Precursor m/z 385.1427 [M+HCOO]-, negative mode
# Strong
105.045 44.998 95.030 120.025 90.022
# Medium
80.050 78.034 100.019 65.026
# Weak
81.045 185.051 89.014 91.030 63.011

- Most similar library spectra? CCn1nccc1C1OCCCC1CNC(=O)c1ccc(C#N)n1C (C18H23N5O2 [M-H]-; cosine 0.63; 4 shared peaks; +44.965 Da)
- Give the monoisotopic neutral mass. 340.1448
- Candidate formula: C17H17FN6O
- Precursor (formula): C18H18FN6O3-
- Annotate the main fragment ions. 120.025 C7H3FN-, 95.030 C6H4F-, 80.050 C5H6N-
- Structural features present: amide, benzene ring, pyrazole, aryl fluoride
- Any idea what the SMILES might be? Cn1cc(-c2cn(C(C(=O)NC3CC3)c3ccc(F)cc3)nn2)cn1
- Which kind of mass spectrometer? Orbitrap ID-X
- Collision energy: NCE 60%
